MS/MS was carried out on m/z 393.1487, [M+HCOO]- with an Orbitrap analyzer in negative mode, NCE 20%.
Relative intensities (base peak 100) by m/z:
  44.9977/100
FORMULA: C18H24N2O3S
PRECURSOR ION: C19H25N2O5S-
SMILES: O=C(NCCCc1ccccc1)NCC(OCCO)c1cccs1
